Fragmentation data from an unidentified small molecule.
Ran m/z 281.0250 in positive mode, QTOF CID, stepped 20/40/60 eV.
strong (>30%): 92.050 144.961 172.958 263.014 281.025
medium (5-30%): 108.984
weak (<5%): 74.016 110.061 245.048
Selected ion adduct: [M+H]+. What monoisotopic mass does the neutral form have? 280.0170. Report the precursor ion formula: C13H11Cl2N2O+. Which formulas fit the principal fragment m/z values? 263.014 C13H9Cl2N2+; 172.958 C7H3Cl2O+; 144.961 C6H3Cl2+. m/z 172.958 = C7H3Cl2O+. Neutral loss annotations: H2O (water) to 263.014. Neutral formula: C13H10Cl2N2O. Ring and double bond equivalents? 9. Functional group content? amide; benzene ring; pyridine; aryl chloride. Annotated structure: Cc1ccnc(NC(=O)c2cc(Cl)ccc2Cl)c1.
